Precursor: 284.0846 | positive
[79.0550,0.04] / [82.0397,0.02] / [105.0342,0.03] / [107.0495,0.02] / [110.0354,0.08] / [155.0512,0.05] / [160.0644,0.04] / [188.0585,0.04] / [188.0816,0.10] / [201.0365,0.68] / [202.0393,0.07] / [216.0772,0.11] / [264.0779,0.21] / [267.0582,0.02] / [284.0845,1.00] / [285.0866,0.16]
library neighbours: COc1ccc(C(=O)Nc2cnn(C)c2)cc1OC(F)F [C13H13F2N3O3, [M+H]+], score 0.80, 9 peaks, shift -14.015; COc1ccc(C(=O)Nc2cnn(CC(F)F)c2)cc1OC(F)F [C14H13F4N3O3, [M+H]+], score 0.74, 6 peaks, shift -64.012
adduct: [M+H]+
candidate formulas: C7H17N5O3S2 (+0.1 ppm), C12H11F2N3O3 (+1.7 ppm), C12H11F6N (-7.9 ppm); 32 CHNOPSFCl formulas within 10 ppm
formula: C12H11F2N3O3
smiles: COc1cc(C(=O)Nc2cn[nH]c2)ccc1OC(F)F
instrument: Bruker timsTOF Pro 2
collision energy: 20 eV
ccs: 174.9
